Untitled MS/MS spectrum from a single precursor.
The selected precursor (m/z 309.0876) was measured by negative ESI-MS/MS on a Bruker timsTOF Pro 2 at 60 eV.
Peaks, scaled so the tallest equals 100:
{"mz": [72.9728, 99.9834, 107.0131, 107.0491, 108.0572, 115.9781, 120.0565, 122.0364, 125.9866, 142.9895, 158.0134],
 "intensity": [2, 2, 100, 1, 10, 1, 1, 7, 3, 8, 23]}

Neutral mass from [M-H]-: 309.0876 + 1.0073 = 310.0949 Da.
formula_candidates=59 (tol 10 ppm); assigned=C12H15ClN6O2; error=+1.2 ppm; rdbe=8
Sub-formulas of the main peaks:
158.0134 C5H5ClN3O-, loss of C7H9N3O
122.0364 C5H4N3O-, loss of C7H10ClN3O
108.0572 C5H6N3-, loss of C7H8ClN3O2
Cleaved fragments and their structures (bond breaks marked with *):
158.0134 *Nc1nc(OC)ncc1Cl
122.0364 *Nc1nc(OC)ncc1*
Conclusion: 5-chloro-2-methoxy-N-{[(2S,3S)-2-(1H-1,2,4-triazol-5-yl)oxolan-3-yl]methyl}pyrimidin-4-amine, C12H15ClN6O2, n1cc(Cl)c(NCC2CCOC2c2ncn[nH]2)nc1OC.
